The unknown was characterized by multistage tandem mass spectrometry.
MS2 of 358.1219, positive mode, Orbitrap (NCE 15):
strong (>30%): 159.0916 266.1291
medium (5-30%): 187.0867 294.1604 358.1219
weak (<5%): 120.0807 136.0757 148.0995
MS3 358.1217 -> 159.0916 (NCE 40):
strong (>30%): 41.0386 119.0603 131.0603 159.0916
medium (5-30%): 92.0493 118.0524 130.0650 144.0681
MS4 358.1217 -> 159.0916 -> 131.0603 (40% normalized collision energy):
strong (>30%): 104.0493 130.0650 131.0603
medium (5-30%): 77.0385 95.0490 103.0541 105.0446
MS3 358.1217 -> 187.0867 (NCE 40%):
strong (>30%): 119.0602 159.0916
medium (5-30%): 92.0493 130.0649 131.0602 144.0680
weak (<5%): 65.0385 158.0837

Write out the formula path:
C18H20N3O3S+ -(C8H9NO3S)-> C10H11N2+ -(C2H4)-> C8H7N2+
C18H20N3O3S+ -(C7H9NO2S)-> C11H11N2O+
Which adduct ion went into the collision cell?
[M+H]+
From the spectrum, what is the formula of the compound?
C18H19N3O3S
What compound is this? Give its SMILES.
C(C(=O)N(C)c1ccccc1)N1c2ccccc2N(C2CC2)S1(=O)=O
